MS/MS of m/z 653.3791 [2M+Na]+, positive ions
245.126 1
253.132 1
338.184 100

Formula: C18H25N3O2
Fragments: 338.184 C18H25N3NaO2+
Rdbe: 8
Groups: amide; lactam; pyridine
Smiles: O=C(NCCc1ccccn1)C1CCCCC1N1CCCC1=O
Instrument: Bruker timsTOF Pro 2
Collision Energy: 60 eV
Ccs: 260.7
